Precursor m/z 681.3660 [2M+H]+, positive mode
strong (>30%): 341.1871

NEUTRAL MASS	340.1787
FORMULA	C20H24N2O3
PRECURSOR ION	C40H49N4O6+
INSTRUMENT	Bruker timsTOF Pro 2
COLLISION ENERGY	20 eV
CCS	250.1
